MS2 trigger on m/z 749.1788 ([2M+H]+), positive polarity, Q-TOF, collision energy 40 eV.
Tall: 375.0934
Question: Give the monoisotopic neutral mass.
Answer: 374.0849
Question: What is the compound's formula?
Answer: C17H15FN4O3S
